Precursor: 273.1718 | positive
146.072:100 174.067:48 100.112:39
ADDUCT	[M+H]+
FORMULA	C15H20N4O
PRECURSOR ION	C15H21N4O+
FRAGMENTS	174.067 C9H8N3O+; 146.072 C8H8N3+; 100.112 C6H14N+
GROUPS	amide, nitrile, pyridine, piperidine
SMILES	CC(Nc1ncccc1C#N)C(=O)N1CCCCC1C
NAME	2-{[1-(2-methylpiperidin-1-yl)-1-oxopropan-2-yl]amino}pyridine-3-carbonitrile
INSTRUMENT	Bruker timsTOF Pro 2
COLLISION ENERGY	20 eV
CCS	167.7
